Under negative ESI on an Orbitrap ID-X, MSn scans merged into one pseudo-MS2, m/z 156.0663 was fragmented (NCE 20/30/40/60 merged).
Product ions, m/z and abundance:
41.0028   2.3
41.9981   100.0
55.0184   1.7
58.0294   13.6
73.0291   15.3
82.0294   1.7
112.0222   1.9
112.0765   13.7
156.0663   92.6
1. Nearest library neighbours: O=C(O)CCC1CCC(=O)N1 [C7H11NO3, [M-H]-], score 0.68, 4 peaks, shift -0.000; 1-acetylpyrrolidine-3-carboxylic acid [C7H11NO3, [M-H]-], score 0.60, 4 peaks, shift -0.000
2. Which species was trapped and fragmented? [M-H]-
3. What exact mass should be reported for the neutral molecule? 157.0739
4. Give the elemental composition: C7H11NO3
5. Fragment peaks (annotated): 112.0765 C6H10NO-, 73.0291 C3H5O2-, 58.0294 C2H4NO-, 41.9981 CNO-
6. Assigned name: 2-(5-oxopyrrolidin-2-yl)propanoic acid
7. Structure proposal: CC(C(=O)O)C1CCC(=O)N1
